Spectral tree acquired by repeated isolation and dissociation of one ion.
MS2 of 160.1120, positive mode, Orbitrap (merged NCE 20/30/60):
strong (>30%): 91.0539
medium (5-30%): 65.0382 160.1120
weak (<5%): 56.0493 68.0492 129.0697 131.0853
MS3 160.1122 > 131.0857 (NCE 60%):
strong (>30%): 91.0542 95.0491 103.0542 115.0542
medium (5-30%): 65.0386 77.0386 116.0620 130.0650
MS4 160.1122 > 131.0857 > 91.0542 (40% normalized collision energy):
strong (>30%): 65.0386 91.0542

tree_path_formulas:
C11H14N+ -(CH3N)-> C10H11+ -(C3H4)-> C7H7+
ADDUCT	[M+H]+
FORMULA	C11H13N
NAME	pargyline
SMILES	C#CCN(C)Cc1ccccc1
